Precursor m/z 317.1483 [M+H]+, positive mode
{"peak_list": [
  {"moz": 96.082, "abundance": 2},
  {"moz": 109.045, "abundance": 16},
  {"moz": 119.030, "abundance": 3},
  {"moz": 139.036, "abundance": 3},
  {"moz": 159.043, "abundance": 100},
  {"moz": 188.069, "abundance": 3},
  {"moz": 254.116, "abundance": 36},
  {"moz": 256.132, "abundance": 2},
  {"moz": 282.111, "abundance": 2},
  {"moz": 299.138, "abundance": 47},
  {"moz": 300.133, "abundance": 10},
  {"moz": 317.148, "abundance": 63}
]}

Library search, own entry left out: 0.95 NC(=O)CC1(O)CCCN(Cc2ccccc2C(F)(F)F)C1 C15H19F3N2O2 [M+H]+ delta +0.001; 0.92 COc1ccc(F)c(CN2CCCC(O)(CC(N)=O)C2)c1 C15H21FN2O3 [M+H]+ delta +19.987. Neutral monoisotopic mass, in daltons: 316.1399. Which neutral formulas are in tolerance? C12H21ClN6O2 (-1.4 ppm), C8H19F3N8S (+1.5 ppm), C15H19F3N2O2 (+3.7 ppm), C17H20N2O4 (-4.1 ppm), C10H20ClF3N6 (+6.4 ppm); 44 CHNOPSFCl formulas within 10 ppm. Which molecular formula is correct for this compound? C15H19F3N2O2. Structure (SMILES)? C(C(N)=O)C1(O)CCCN(Cc2cccc(C(F)(F)F)c2)C1. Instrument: Bruker timsTOF Pro 2. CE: stepped 20/40/60 eV. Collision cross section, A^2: 169.7.
